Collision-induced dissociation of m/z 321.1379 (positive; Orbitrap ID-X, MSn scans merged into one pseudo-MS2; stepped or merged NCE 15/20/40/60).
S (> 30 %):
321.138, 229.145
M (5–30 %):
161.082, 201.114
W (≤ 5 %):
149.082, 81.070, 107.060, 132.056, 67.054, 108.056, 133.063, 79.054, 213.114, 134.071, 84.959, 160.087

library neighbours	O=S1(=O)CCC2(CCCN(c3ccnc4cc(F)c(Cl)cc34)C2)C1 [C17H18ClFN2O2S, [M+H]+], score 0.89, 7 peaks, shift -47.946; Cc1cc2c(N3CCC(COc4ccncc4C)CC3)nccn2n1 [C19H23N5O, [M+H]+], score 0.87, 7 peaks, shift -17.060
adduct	[M+H]+
formula	C15H20N4O2S
smiles	Cc1nc(N2CCCC3(CCS(=O)(=O)C3)C2)c2cc[nH]c2n1
